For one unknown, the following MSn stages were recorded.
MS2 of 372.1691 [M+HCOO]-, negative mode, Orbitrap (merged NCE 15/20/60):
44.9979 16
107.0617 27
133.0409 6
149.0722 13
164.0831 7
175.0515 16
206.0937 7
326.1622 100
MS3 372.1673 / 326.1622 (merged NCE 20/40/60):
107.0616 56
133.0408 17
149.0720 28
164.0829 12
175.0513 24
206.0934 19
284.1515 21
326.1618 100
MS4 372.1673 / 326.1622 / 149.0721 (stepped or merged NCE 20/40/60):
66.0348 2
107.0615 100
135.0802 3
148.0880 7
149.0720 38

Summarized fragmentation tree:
C18H22N5O4-, minus CH2O2 gives C17H20N5O2-, minus C9H11N3O gives C8H9N2O-
FORMULA: C17H21N5O2
SMILES: O=C(C)Nc1cccc(NC(=O)CN2Cc3cn[nH]c3C(C)C2)c1
